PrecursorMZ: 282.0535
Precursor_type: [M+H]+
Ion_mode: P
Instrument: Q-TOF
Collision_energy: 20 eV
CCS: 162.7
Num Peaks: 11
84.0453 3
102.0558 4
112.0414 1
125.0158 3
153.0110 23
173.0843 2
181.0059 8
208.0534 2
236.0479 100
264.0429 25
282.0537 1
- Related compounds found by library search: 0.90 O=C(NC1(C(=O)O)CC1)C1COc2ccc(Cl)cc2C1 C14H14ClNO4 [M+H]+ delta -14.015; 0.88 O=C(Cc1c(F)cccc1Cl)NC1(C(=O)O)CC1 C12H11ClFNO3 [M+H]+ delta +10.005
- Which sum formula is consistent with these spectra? C13H12ClNO4
- SMILES: O=C(NC1(C(=O)O)CC1)C1Cc2cc(Cl)ccc2O1
